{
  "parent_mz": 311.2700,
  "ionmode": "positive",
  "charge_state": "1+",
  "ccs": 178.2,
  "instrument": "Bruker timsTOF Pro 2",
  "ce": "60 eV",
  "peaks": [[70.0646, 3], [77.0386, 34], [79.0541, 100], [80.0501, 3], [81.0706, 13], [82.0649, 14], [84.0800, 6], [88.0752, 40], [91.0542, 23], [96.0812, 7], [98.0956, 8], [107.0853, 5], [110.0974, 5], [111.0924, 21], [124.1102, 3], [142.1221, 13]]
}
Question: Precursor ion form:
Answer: [M+H]+
Question: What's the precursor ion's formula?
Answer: C18H35N2O2+
Question: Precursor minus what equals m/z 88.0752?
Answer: C14H25NO
Question: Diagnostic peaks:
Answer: 84.0800 = tetrahydropyridinium (piperidine type)
Question: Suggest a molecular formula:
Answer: C18H34N2O2
Question: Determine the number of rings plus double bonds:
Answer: 3
Question: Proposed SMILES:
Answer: CCOC1CC(NC2CCN(CCOC)CC2)C12CCCC2
